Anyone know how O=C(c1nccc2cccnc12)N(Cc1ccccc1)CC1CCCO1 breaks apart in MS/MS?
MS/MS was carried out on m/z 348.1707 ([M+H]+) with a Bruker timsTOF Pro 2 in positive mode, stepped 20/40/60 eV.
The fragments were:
348.1716:58[C21H22N3O2+] 264.1133:3[C16H14N3O+] 256.1084:5[C14H14N3O2+] 238.0975:2[C14H12N3O+] 190.1230:3[C12H16NO+] 186.0671:9[C10H8N3O+] 157.0401:3[C9H5N2O+] 131.0609:3[C8H7N2+] 129.0453:23[C8H5N2+] 102.0342:3[C7H4N+] 91.0547:100[C7H7+] 65.0390:2[C5H5+]
